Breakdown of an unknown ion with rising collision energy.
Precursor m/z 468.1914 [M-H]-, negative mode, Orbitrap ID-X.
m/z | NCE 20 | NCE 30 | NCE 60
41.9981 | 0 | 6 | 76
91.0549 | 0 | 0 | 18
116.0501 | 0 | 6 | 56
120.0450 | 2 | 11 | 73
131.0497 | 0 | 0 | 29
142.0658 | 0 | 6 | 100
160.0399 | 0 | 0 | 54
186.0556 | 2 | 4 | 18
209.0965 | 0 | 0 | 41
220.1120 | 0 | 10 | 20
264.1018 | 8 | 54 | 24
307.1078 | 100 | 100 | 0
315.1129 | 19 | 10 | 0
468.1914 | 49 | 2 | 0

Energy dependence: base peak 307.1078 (C18H15N2O3-) at low CE -> 142.0658 (C10H8N-) at high CE.
1. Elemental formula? C28H27N3O4
2. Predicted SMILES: COC(=O)C(Cc1ccccc1)NC(=O)C(Cc1c[nH]c2ccccc12)NC(=O)c1ccccc1
